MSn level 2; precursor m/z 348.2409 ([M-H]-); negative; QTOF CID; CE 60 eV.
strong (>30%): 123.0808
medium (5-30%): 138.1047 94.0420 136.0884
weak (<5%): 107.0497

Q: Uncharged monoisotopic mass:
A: 349.2478
Q: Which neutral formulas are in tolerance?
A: C18H31N5O2 (+1.1 ppm), C17H36ClN3O2 (-4.1 ppm), C17H35NO6 (+5.0 ppm); 11 CHNOPSFCl formulas within 10 ppm
Q: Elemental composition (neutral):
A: C18H31N5O2
Q: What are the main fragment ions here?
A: 138.1047 C7H12N3-; 136.0884 C7H10N3-; 123.0808 C8H11O-; 94.0420 C4H4N3-
Q: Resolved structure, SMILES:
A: CCCc1cc(NC(=O)NC2CCN(CC3CCOC3)CC2)n(C)n1
